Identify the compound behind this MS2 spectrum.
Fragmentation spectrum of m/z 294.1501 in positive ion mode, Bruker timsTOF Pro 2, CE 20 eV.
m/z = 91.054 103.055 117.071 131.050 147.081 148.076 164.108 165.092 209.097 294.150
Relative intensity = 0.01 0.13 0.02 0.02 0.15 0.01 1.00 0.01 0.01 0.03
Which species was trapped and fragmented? [M+H]+. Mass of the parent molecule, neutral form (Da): 293.1416. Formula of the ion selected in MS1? C19H20NO2+. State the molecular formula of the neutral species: C19H19NO2. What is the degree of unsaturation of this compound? 11. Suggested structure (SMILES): COc1ccc(C2(NC(=O)C3Cc4ccccc43)CC2)cc1.
